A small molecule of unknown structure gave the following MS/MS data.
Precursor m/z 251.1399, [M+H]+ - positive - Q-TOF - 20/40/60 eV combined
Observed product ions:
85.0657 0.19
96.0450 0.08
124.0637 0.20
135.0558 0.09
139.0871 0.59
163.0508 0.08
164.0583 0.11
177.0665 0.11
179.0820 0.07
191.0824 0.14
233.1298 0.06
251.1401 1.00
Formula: C13H18N2O3
Smiles: COc1cccnc1N(C)C(=O)C1CCCCO1
